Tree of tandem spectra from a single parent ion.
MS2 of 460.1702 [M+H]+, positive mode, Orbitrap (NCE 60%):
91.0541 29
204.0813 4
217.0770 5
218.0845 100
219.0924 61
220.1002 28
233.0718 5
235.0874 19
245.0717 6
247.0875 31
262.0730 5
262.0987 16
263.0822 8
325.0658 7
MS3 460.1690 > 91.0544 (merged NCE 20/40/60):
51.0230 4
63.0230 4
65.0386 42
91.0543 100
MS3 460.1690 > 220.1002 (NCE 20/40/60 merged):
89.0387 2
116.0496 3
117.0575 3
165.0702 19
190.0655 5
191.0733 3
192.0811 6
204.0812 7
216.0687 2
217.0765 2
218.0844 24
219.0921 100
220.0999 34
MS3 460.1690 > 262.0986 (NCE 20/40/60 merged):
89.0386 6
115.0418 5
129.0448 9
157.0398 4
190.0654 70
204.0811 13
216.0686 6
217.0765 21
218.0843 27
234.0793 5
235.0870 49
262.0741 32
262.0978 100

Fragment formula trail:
C26H26N3O3S+ -(C19H19N3O3S)-> C7H7+
C26H26N3O3S+ -(C10H14O2S)-> C16H12N3O+
Determine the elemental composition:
C26H25N3O3S
Canonical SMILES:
CCC(NC(=O)c1c(NS(C)(=O)=O)c(-c2ccccc2)nc2ccccc12)c1ccccc1
Assigned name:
Pavinetant
